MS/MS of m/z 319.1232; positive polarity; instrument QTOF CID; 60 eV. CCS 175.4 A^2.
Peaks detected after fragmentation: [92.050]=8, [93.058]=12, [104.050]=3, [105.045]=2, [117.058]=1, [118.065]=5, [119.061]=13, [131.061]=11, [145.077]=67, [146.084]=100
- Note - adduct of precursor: [M+H]+
- For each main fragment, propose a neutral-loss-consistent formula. 146.084 C9H10N2+; 145.077 C9H9N2+; 131.061 C8H7N2+; 119.061 C7H7N2+
- Neutral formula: C15H18N4O2S
- Key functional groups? pyridine, imidazole
- 2D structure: CCCc1nc(CS(=O)Cc2cn3cccc(C)c3n2)no1
- Identify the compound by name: 3-[({8-methylimidazo[1,2-a]pyridin-2-yl}methanesulfinyl)methyl]-5-propyl-1,2,4-oxadiazole
